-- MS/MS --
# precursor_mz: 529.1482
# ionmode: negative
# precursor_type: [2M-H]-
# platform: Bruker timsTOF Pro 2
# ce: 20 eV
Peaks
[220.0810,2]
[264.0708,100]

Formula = C13H15NO3S
Precursor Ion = C26H29N2O6S2-
Fragments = 264.0708 C13H14NO3S-
Groups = carboxylic acid; amide; thioether; benzene ring
Smiles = O=C(O)c1cccc(C(=O)N2CCCSCC2)c1
